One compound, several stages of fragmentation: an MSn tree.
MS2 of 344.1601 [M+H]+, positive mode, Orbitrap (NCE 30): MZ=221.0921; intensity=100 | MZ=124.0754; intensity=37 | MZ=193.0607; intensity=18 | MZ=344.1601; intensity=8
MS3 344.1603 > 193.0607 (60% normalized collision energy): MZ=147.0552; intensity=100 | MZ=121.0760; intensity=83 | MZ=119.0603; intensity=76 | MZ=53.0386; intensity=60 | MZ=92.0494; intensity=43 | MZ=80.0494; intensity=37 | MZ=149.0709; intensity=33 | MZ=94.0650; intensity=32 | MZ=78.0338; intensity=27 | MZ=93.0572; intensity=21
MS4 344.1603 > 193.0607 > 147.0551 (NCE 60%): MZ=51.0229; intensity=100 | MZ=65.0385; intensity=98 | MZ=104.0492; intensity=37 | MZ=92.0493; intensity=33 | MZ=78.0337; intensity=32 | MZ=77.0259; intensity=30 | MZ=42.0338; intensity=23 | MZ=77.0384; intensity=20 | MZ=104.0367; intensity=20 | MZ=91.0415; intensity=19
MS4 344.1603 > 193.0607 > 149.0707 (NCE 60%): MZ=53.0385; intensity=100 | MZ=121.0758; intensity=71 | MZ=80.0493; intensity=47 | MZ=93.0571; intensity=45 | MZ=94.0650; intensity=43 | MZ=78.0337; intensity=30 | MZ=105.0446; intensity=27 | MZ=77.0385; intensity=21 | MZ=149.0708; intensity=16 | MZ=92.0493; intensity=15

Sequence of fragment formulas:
C18H22N3O4+ -(C9H13NO)-> C9H9N2O3+ -(CH2O2)-> C8H7N2O+
C18H22N3O4+ -(C9H13NO)-> C9H9N2O3+ -(CO2)-> C8H9N2O+
- Which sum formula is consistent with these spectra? C18H21N3O4
- SMILES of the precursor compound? CCOC(=O)c1cc(NC(=O)Nc2cccc(OC)c2)c(C)nc1C
